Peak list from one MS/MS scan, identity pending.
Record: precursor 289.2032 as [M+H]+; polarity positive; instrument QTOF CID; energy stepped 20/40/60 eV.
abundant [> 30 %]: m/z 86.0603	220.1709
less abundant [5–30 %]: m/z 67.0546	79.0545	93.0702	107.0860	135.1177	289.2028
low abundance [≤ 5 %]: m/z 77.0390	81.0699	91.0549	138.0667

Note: [M+H]+ assumed; M = 289.2032 - 1.0073 = 288.1959 Da.
Formula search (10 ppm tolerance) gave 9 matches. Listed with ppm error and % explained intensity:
C13H25FN4O2 -0.8 ppm, 94%
C14H29N2O2P -2.6 ppm, 42%
C16H24N4O +3.2 ppm, 100%
C9H21FN10 +8.5 ppm, 100%
C13H28N4OS -8.5 ppm, 41%
Tie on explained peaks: C16H24N4O vs C9H21FN10. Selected C16H24N4O at +3.2 ppm, RDBE 7.
Fragment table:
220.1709 C14H22NO+, loss of C2H3N3
135.1177 C10H15+, loss of C6H10N4O
93.0702 C7H9+, loss of C9H16N4O
86.0603 C4H8NO+, loss of C12H17N3
79.0545 C6H7+, loss of C10H18N4O
Which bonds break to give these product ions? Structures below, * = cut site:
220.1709 *CCCC(=O)NC1CC2CC1C1CCCC21
135.1177 *C1CC2CC1C1CCCC21
86.0603 *CCCC(=O)N*
Answer: 4-(1H-1,2,4-triazol-1-yl)-N-{tricyclo[5.2.1.0,2,6]decan-8-yl}butanamide; C16H24N4O; c1ncn(CCCC(=O)NC2CC3CC2C2CCCC32)n1
